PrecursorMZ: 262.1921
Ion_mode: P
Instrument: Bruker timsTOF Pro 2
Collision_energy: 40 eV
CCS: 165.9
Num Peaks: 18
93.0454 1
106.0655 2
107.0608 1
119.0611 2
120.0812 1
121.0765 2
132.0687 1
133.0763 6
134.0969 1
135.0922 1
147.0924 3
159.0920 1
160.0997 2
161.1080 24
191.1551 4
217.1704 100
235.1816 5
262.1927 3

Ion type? [M+H]+
What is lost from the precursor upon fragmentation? CH3NO (formamide (or NH3 + CO)) to 217.1704
Chemical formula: C15H23N3O
Structure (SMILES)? CC(C)(C)C1CCCN(c2ccnc(C(N)=O)c2)C1
